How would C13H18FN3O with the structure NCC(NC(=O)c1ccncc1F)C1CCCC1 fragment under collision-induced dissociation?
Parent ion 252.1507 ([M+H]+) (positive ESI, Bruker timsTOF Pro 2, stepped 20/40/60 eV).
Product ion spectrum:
235.1253:100 124.0203:40 141.0467:20 95.0866:19 96.0255:17 252.1511:9 153.0469:7 76.0193:4
Collision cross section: 161.7
